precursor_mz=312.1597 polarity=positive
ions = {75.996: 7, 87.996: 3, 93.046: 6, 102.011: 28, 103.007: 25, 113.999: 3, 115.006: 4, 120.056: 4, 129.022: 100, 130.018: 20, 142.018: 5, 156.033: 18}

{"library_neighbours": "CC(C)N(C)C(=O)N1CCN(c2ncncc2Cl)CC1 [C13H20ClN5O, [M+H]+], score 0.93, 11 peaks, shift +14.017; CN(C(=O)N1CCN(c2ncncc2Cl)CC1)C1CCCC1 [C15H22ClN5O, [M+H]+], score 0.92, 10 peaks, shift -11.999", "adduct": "[M+H]+", "candidate_formulas": "C19H21NO3 (+0.9 ppm), C14H24F3NOS (-2.1 ppm), C14H22ClN5O (+3.6 ppm); 29 CHNOPSFCl formulas within 10 ppm", "formula": "C14H22ClN5O", "smiles": "CCN(C(=O)N1CCN(c2ncncc2Cl)CC1)C(C)C", "instrument": "Bruker timsTOF Pro 2", "collision_energy": "60 eV"}
